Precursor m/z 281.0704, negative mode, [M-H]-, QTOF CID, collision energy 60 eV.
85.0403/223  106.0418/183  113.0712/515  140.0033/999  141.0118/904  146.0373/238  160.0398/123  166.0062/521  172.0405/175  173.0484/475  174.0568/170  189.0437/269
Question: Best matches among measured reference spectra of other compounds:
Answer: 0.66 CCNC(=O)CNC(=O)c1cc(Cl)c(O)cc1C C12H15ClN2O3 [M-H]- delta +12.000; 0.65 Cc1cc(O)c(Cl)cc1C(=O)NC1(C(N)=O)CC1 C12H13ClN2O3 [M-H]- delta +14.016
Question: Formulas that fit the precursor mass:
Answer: C13H15ClN2O3 (+2.0 ppm), C14H10N4O3 (+8.5 ppm), C12H12F2N4S (+9.2 ppm), C10H19ClN2O3S (-10.0 ppm); 34 CHNOPSFCl formulas within 10 ppm
Question: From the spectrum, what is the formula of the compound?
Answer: C13H15ClN2O3
Question: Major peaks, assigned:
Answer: 166.0062 C8H5ClNO-; 141.0118 C7H6ClO-; 140.0033 C7H5ClO-
Question: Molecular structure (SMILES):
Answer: Clc1cc(C(=O)N2CCCC2C(N)=O)c(C)cc1O
